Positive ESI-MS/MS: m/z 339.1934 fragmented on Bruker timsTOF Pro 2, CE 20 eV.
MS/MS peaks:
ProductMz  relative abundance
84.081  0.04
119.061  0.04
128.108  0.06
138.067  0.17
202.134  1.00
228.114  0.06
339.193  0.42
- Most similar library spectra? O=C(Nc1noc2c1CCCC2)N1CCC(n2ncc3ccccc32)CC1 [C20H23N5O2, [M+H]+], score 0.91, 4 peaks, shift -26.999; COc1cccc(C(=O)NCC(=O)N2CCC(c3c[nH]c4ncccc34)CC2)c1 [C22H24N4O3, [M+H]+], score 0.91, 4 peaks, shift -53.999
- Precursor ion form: [M+H]+
- Monoisotopic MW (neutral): 338.1855
- Assigned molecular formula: C18H22N6O
- Fragment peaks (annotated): 228.114 C13H14N3O+, 202.134 C12H16N3+, 138.067 C6H8N3O+, 119.061 C7H7N2+, 84.081 C5H10N+
- Going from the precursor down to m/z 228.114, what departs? C5H9N3
- Diagnostic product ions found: 84.081 = tetrahydropyridinium (piperidine type)
- What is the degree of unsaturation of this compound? 11
- What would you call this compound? N-(3,5-dimethyl-1H-pyrazol-4-yl)-4-{1H-pyrrolo[2,3-b]pyridin-3-yl}piperidine-1-carboxamide
- Compound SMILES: O=C(Nc1c(C)n[nH]c1C)N1CCC(c2c[nH]c3ncccc23)CC1
